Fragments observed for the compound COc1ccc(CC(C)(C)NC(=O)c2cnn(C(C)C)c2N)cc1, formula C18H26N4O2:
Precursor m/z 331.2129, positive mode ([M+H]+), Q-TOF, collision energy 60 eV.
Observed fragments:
110.036 <1000> = C4H4N3O+
121.065 <629> = C8H9O+
91.055 <124> = C7H7+
134.072 <61> = C7H8N3+
77.040 <56> = C6H5+
135.081 <47>
105.071 <25> = C8H9+
84.056 <23> = C3H6N3+
127.062 <22> = C4H7N4O+
Collision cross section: 186.4
